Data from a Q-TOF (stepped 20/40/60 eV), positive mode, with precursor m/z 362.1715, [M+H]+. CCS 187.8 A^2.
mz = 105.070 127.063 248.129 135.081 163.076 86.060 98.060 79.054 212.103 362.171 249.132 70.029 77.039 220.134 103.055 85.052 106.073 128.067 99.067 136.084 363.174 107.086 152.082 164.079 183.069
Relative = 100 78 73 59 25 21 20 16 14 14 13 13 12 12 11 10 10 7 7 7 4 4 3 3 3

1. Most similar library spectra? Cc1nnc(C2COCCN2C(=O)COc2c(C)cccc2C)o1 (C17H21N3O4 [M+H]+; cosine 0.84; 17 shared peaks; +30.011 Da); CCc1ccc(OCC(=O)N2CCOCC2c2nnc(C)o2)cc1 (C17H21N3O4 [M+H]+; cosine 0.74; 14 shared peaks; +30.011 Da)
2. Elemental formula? C18H23N3O5
3. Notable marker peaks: 77.039 = phenyl
4. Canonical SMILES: N1(C(=O)COc2c(C)cccc2C)CCOCC1c1noc(COC)n1
